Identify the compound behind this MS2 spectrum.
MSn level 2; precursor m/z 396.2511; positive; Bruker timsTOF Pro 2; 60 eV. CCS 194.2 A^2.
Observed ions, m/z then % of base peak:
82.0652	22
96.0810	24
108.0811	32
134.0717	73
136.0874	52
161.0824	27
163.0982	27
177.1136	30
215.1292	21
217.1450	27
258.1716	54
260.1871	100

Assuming [M+H]+, what neutral mass results? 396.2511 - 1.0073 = 395.2438 Da.
Accurate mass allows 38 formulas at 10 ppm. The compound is C21H29N7O (+1.2 ppm, 11 rings plus double bonds).
Subformula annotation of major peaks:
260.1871 C14H22N5+, loss of C7H8N2O
258.1716 C14H20N5+, loss of C7H10N2O
217.1450 C12H17N4+, loss of C9H13N3O
177.1136 C9H13N4+, loss of C12H17N3O
163.0982 C8H11N4+, loss of C13H19N3O
161.0824 C8H9N4+, loss of C13H21N3O
136.0874 C7H10N3+, loss of C14H20N4O
134.0717 C7H8N3+, loss of C14H22N4O
108.0811 C7H10N+, loss of C14H20N6O
The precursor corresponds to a C21H29N7O species with structure CN1CC2CN(c3cc4c(nn3)CCN(C(=O)NCC3(CC#N)CC3)C4)CC2C1.
